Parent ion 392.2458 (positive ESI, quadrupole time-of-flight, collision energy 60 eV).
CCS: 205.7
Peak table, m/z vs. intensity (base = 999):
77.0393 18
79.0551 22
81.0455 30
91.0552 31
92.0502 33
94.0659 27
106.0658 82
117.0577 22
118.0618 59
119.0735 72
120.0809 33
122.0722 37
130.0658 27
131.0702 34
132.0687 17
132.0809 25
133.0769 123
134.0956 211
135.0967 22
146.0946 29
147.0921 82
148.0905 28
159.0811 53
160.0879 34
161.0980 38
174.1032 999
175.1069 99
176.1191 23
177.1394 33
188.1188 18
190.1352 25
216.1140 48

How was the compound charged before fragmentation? [M+H]+
exact_mass_neutral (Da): 391.2372
Which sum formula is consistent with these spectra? C23H29N5O
Functional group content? amide, aniline nitrogen, benzene ring, piperazine, pyrazole, pyrimidine
Structure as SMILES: Cc1cc2nc(C)c(CCC(=O)N3CCN(c4ccccc4C)CC3)c(C)n2n1
What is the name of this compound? 1-[4-(2-methylphenyl)piperazin-1-yl]-3-{2,5,7-trimethylpyrazolo[1,5-a]pyrimidin-6-yl}propan-1-one
